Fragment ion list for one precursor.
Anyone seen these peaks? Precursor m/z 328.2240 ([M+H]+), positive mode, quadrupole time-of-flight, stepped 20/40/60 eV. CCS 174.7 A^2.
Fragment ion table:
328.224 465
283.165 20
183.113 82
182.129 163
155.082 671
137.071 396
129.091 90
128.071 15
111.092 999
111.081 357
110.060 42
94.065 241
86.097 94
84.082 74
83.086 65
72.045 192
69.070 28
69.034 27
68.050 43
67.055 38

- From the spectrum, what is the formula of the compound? C16H29N3O4
- What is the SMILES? CCC(CC)(CC(=O)O)NC(=O)C1CCN(C(=O)N(C)C)CC1
